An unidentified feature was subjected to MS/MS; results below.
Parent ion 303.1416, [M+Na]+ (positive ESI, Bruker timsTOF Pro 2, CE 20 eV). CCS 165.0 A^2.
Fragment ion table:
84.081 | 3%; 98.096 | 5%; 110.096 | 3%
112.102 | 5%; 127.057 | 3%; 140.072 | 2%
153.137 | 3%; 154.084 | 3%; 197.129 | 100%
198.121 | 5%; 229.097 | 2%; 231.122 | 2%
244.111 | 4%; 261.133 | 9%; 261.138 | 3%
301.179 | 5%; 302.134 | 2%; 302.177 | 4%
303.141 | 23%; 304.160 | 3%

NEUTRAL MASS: 280.1535
PRECURSOR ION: C13H20N4NaO3+
FRAGMENTS: 261.133 C11H18N4NaO2+; 197.129 C10H17N2O2+; 153.137 C7H18N2Na+; 98.096 C6H12N+
FORMULA: C13H20N4O3
RDBE: 6
GROUPS: lactone; tertiary amine
SMILES: Cc1nc(CN2CCCN(C3CCOC3=O)CC2)no1
NAME: 3-{4-[(5-methyl-1,2,4-oxadiazol-3-yl)methyl]-1,4-diazepan-1-yl}oxolan-2-one
